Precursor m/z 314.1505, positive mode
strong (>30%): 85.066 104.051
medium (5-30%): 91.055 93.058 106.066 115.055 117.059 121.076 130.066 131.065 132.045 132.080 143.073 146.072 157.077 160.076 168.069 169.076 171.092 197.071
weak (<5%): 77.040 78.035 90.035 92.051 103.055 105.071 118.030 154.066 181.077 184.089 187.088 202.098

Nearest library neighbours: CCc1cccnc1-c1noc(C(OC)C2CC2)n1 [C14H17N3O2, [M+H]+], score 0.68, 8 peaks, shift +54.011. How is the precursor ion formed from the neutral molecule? [M+H]+. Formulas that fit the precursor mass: C9H21ClFN7O2 (+0.9 ppm), C17H19N3O3 (+1.9 ppm), C14H26ClF2NS (-3.3 ppm), C11H21F2N3O5 (-5.4 ppm), C10H24FN5OS2 (+8.3 ppm); 35 CHNOPSFCl formulas within 10 ppm. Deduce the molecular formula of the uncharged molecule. C17H19N3O3. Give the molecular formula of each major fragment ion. 169.076 C11H9N2+; 168.069 C11H8N2+; 160.076 C10H10NO+; 132.045 C8H6NO+; 117.059 C8H7N+; 115.055 C9H7+; 104.051 C7H6N+; 85.066 C5H9O+. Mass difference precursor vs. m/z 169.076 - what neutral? C6H11NO3. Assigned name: 1-{3-[5-(1-methoxycyclobutyl)-1,2,4-oxadiazol-3-yl]phenyl}pyrrolidin-2-one. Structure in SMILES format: COC1(c2nc(-c3cccc(N4CCCC4=O)c3)no2)CCC1. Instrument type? Bruker timsTOF Pro 2. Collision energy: 60 eV. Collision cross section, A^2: 177.0.
